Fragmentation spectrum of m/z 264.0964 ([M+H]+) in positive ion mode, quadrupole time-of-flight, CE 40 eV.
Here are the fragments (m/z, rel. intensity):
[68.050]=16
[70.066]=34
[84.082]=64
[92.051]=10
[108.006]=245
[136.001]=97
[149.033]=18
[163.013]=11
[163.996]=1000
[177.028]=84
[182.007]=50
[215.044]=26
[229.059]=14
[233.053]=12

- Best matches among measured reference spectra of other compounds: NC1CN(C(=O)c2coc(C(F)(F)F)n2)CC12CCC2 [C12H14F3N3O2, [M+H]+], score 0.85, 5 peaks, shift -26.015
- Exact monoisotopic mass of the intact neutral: 263.0882
- Possible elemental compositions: C13H14FN3S (-0.5 ppm), C11H16F2NO2P (+1.7 ppm), C10H12F3N3O2 (+3.7 ppm), C8H17N5OS2 (+6.4 ppm); 18 CHNOPSFCl formulas within 10 ppm
- Composition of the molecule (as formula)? C10H12F3N3O2
- Which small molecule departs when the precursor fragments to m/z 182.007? C2H11FN2
- How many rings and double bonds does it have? 5
- Top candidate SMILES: C1(N(C)C(=O)c2coc(C(F)(F)F)n2)CC(N)C1
- Proper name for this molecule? N-(3-aminocyclobutyl)-N-methyl-2-(trifluoromethyl)-1,3-oxazole-4-carboxamide
